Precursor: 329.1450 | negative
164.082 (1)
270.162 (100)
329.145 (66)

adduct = [M-H]-
neutral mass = 330.1514
candidate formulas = C17H22N4OS (+2.6 ppm), C11H22ClF3N6 (-7.2 ppm), C10H27N4O4PS (+9.7 ppm); 46 CHNOPSFCl formulas within 10 ppm
formula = C17H22N4OS
smiles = n1ncsc1NC(=O)N1CCC(CCc2ccc(C)cc2)CC1
instrument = Bruker timsTOF Pro 2
collision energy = stepped 20/40/60 eV
ccs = 192.6
